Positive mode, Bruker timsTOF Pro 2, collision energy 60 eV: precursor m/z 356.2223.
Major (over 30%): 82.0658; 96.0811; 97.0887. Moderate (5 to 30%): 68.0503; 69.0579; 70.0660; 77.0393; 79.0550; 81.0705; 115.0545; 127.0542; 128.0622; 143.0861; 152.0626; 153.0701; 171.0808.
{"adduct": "[M+H]+", "neutral_mass": "355.2147", "formula": "C22H29NO3", "diagnostic_ions": "70.0660 = pyrrolinium (proline/pyrrolidine immonium)", "smiles": "CC1(O)CCOCC1C1CCCN1CCOc1cccc2ccccc12"}
